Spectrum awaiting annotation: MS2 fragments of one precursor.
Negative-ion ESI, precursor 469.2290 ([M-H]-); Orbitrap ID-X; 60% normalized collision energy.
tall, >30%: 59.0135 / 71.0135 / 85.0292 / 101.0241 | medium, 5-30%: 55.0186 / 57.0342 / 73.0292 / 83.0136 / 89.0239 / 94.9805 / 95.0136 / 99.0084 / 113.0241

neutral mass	470.2363
precursor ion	C20H37O12-
fragments	113.0241 C5H5O3-, 101.0241 C4H5O3-, 85.0292 C4H5O2-, 83.0136 C4H3O2-, 73.0292 C3H5O2-, 71.0135 C3H3O2-, 59.0135 C2H3O2-, 55.0186 C3H3O-
diagnostic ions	113.0241 = hexuronic-acid or hexose ring fragment, 59.0135 = acetate or sugar cross-ring ion
formula	C20H38O12
rdbe	2
class	Lipids and lipid-like molecules > Fatty Acyls > Fatty acyl glycosides
groups	alcohol; glycoside
smiles	CC(C)CCC(O)CCOC1OC(CO)C(O)C(O)C1OC1OC(CO)C(O)C(O)C1O
